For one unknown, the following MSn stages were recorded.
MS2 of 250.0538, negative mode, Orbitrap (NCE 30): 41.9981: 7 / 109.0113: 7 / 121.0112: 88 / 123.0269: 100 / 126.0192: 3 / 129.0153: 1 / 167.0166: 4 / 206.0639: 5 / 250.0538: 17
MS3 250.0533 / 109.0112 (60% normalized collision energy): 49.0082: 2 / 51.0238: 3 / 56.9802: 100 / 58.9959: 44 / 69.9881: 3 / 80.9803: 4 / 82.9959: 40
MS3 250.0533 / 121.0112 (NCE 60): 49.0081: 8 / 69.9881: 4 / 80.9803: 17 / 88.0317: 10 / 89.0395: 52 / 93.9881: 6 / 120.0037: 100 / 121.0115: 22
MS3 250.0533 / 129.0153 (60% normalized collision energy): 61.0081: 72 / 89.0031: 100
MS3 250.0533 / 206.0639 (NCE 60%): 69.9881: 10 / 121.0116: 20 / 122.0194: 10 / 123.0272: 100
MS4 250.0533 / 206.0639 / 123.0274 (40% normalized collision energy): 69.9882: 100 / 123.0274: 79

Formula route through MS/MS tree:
C12H12NO3S-, minus C6H7NO3 gives C6H5S-
C12H12NO3S-, minus C5H7NO3 gives C7H5S-
C12H12NO3S-, minus CO2 gives C11H12NOS-, minus C4H5NO gives C7H7S-
Ion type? [M-H]-. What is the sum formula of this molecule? C12H13NO3S. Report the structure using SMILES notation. O=C(NC1(C(=O)O)CC1)c1cc2c(s1)CCC2.
